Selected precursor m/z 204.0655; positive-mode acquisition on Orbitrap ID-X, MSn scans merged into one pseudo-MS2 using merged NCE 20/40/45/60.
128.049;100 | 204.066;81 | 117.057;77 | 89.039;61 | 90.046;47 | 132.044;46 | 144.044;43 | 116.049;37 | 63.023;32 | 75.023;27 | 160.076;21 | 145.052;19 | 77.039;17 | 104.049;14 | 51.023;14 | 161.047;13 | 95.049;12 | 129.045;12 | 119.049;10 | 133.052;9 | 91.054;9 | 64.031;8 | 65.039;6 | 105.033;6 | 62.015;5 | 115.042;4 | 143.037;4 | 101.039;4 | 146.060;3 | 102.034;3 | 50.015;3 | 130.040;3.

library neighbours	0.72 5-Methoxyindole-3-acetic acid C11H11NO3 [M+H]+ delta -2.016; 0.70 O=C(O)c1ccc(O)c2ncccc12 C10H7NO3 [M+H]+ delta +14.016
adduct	[M+H]+
neutral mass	203.0582
candidate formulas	C11H9NO3 (-0.1 ppm), C9H11F2NS (+1.0 ppm), C6H12F3NOS (-4.7 ppm), C5H10N5O2P (+5.0 ppm); 5 CHNOPSFCl formulas within 5 ppm
formula	C11H9NO3
diagnostic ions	77.039 = phenyl
name	3-methoxyquinoline-4-carboxylic acid
smiles	COc1cnc2ccccc2c1C(=O)O
